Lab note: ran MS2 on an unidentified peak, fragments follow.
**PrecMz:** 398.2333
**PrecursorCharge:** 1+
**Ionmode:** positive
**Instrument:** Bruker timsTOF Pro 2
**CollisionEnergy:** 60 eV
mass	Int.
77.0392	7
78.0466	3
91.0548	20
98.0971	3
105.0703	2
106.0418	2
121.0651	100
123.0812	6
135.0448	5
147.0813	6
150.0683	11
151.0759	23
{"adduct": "[M+H]+", "formula": "C24H31NO4", "smiles": "COc1ccc(C2CCCCCN2C(=O)CCc2cc(OC)ccc2OC)cc1"}
